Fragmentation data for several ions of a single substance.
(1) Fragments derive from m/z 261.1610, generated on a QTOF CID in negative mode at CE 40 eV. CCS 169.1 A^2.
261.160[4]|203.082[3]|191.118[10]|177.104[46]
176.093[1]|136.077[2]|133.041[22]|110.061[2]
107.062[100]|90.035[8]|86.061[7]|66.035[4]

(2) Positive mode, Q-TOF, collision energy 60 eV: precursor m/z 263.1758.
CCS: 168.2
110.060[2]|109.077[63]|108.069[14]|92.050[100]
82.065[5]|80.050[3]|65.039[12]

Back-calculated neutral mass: 262.1683 from 261.1610 as [M-H]-; 262.1685 from 263.1758 as [M+H]+.
Deduce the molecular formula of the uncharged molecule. C15H22N2O2
Peak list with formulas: from the [M+H]+ precursor, 109.077 C6H9N2+, 108.069 C6H8N2+, 92.050 C6H6N+, 82.065 C5H8N+, 65.039 C5H5+
Which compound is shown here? N-[3-(2-methylpropanamido)phenyl]pentanamide
Report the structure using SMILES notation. CCCCC(=O)Nc1cccc(NC(=O)C(C)C)c1
